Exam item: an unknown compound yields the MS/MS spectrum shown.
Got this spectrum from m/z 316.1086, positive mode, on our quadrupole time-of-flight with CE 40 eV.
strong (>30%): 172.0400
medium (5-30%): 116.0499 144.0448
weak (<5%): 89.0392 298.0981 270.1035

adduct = [M+H]+
formula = C19H13N3O2
name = 2-hydroxy-N-(quinolin-8-yl)quinoline-8-carboxamide
smiles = O=C(Nc1cccc2cccnc12)c1cccc2ccc(O)nc12
